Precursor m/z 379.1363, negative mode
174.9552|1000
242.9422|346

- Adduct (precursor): [M+Cl]-
- Which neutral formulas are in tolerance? C18H24N4OS (-0.5 ppm), C17H28O5S (+3.4 ppm), C15H31ClFO3P (-4.2 ppm); 25 CHNOPSFCl formulas within 5 ppm
- Give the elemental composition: C18H24N4OS
- MS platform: Orbitrap ID-X
- Which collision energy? 20% (normalized)
